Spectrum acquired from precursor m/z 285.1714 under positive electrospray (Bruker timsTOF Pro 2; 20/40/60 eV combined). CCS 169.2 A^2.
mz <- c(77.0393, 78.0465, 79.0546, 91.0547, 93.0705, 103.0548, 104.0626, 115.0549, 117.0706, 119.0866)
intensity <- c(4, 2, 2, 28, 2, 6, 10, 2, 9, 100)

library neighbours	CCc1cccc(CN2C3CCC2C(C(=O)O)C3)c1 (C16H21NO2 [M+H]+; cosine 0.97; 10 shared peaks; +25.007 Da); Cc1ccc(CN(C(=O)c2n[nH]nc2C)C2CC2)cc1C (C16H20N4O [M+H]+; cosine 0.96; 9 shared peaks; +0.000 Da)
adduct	[M+H]+
neutral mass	284.1637
formula	C16H20N4O
fragments	119.0866 C9H11+; 117.0706 C9H9+; 104.0626 C8H8+; 103.0548 C8H7+; 91.0547 C7H7+; 77.0393 C6H5+
name	N-cyclopropyl-N-[(4-ethylphenyl)methyl]-5-methyl-2H-1,2,3-triazole-4-carboxamide
smiles	c1(CN(C(=O)c2n[nH]nc2C)C2CC2)ccc(CC)cc1
